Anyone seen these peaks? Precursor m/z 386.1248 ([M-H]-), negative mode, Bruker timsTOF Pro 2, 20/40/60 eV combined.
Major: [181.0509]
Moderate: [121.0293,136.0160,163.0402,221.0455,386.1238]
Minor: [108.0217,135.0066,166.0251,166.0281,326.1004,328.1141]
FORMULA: C20H21NO7
SMILES: COC(=O)c1ccc(OC)cc1OCC(=O)Nc1ccc2c(c1)OCCCO2
